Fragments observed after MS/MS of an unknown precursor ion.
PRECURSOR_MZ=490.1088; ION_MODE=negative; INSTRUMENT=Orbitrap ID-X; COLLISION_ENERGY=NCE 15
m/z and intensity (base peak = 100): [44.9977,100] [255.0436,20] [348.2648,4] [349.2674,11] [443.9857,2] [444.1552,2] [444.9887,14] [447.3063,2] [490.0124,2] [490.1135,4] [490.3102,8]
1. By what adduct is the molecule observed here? [M+HCOO]-
2. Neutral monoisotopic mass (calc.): 445.1108
3. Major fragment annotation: 255.0436 C10H11N2O4S-
4. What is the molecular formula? C21H20FN3O5S
5. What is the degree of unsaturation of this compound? 13
6. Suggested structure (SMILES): Cc1onc(-c2ccc(F)cc2)c1COc1ccc(C(=O)N2CCS(=O)(=O)CC2)cn1
7. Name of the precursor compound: Basmisanil
